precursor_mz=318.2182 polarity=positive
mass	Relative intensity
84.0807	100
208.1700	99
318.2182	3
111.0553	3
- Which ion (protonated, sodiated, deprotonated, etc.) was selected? [M+H]+
- Determine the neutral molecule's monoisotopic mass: 317.2103
- Deduce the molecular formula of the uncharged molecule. C18H27N3O2
- Assign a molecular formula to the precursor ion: C18H28N3O2+
- Diagnostic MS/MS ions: 84.0807 = tetrahydropyridinium (piperidine type)
- 2D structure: Cc1ccc(OC2CCN(C(=O)CCC3CCCC3)CC2)nn1
- Instrument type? Orbitrap ID-X
- CE: NCE 15%
